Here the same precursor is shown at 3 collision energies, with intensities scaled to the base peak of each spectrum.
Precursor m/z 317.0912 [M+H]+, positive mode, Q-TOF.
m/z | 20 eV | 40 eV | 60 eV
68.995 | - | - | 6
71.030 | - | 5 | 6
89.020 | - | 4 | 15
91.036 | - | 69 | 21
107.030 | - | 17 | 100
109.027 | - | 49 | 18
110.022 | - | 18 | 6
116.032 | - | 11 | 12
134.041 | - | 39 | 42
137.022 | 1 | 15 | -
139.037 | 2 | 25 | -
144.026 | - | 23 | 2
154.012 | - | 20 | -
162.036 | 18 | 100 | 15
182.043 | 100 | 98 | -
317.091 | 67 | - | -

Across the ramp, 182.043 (C6H7F3NO2+) is the base peak at the low end and 107.030 (C4H5F2O+) at the high end.
{"fragments": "182.043 C6H7F3NO2+, 162.036 C6H6F2NO2+, 154.012 C4H3F3NO2+, 144.026 C6H4F2NO+, 139.037 C5H6F3O+, 137.022 C5H4F3O+, 134.041 C5H6F2NO+, 110.022 C3H3F3N+", "formula": "C14H12F4N2O2", "smiles": "O=C(c1cc2c(F)cccc2[nH]1)N1CCC(O)(C(F)(F)F)C1"}
